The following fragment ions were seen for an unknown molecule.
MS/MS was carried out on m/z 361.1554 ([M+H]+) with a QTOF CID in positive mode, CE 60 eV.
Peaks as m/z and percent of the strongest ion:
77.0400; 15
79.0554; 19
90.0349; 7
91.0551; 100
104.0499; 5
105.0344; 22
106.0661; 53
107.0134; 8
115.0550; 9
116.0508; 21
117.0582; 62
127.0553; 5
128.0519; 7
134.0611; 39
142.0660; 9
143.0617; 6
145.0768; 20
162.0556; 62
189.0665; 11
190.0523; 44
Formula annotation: C22H20N2O3
Structural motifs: amide, carbamate, benzene ring
Putative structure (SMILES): CCN(C(=O)c1cccc(N2CCOC2=O)c1)c1cccc2ccccc12
